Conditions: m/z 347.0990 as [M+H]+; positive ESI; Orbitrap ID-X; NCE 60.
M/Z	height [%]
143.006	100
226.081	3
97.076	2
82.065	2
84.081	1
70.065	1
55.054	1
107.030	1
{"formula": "C15H20ClFN2O2S", "fragments": "143.006 C7H5ClF+", "smiles": "O=S(=O)(NC1CCCN(Cc2c(F)cccc2Cl)C1)C1CC1"}
